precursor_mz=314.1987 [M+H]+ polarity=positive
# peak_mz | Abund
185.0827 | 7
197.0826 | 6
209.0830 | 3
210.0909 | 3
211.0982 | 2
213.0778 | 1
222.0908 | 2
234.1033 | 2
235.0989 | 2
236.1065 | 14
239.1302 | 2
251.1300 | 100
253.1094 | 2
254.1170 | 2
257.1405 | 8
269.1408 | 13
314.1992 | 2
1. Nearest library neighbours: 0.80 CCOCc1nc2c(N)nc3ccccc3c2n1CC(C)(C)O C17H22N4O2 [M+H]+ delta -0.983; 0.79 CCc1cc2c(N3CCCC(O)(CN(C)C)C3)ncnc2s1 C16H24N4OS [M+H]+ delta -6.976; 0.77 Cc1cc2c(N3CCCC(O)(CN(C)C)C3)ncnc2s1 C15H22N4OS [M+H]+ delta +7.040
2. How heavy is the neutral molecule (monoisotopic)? 313.1903
3. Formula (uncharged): C17H23N5O
4. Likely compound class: Quinolines and derivatives / Imidazoquinolines
5. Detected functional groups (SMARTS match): alcohol; secondary amine; benzene ring; pyridine; imidazole
6. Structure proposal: CCNCc1nc2c(N)nc3ccccc3c2n1CC(C)(C)O
7. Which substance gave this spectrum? Gardiquimod
8. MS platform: Orbitrap ID-X
9. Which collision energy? NCE 45%
